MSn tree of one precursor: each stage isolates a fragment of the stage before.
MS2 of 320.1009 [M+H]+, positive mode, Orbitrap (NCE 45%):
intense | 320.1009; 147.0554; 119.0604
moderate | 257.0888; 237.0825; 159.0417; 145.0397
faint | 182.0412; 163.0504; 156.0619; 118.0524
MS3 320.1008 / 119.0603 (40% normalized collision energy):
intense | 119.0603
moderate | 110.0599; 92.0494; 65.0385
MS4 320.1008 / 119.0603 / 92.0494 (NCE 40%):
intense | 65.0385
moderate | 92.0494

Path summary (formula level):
C16H13F3N3O+, minus C9H6F3NO gives C7H7N2+, minus CHN gives C6H6N+
Formula	C16H12F3N3O
Name	N-{[3-(TRIFLUOROMETHYL)PHENYL]METHYL}-1H-PYRROLO[2,3-B]PYRIDINE-3-CARBOXAMIDE
Smiles	c1(CNC(=O)c2c[nH]c3ncccc23)cccc(C(F)(F)F)c1
